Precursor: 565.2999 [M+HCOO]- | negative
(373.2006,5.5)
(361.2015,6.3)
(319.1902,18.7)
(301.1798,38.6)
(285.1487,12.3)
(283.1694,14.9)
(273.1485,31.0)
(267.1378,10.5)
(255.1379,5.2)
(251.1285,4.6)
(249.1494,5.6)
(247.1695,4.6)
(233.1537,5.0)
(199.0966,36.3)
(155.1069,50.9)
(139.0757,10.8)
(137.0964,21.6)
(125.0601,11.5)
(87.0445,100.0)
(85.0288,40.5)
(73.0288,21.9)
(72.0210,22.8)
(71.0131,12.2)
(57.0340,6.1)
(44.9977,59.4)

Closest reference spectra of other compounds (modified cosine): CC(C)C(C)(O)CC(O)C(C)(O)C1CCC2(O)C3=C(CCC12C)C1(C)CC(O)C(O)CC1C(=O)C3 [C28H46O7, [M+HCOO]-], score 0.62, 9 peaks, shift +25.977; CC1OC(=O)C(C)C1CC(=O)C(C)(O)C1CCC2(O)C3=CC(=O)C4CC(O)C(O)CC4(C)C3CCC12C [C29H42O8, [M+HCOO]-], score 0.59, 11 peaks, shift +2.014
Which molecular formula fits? C29H44O8
Which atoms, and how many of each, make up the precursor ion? C30H45O10-
Give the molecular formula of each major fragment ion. 301.1798 C19H25O3-; 273.1485 C17H21O3-; 199.0966 C10H15O4-; 155.1069 C9H15O2-; 87.0445 C4H7O2-; 85.0288 C4H5O2-; 72.0210 C3H4O2-; 44.9977 CHO2-
What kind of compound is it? Triterpenoids
Detected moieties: lactone, ketone, alcohol, steroid-type tetracycle
Name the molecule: Cyasterone
Q: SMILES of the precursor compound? CC1OC(=O)C(C)C1CC(O)C(C)(O)C1CCC2(O)C3=CC(=O)C4CC(O)C(O)CC4(C)C3CCC12C
Source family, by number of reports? Lamiaceae
Instrument: Orbitrap ID-X
CE: NCE 60
